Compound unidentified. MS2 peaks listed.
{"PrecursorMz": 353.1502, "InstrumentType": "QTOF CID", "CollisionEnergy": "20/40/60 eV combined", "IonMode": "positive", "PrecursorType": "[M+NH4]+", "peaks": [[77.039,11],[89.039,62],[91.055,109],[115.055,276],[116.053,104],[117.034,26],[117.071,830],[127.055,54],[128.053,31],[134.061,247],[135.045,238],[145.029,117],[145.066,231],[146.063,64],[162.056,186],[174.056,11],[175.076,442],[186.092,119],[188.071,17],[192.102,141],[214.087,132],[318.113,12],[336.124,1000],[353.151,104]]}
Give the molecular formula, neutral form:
C15H18ClN5O2
Inferred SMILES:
C(C(=O)N1CCN(c2cccc(Cl)c2)CC1)n1cc(CO)nn1
